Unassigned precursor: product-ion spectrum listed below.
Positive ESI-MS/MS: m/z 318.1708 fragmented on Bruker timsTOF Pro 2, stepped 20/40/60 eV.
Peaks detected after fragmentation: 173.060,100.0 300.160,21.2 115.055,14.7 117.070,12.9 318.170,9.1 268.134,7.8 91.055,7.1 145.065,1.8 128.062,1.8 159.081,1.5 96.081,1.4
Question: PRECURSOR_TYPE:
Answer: [M+H]+
Question: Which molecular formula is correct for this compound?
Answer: C18H23NO4
Question: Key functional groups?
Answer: amide; alcohol; methoxy; benzene ring; piperidine; furan
Question: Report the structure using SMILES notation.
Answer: c1ccc2c(C)c(C(=O)N3CCC(O)(COC)CC3)oc2c1C
Question: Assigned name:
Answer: 1-(3,7-dimethyl-1-benzofuran-2-carbonyl)-4-(methoxymethyl)piperidin-4-ol
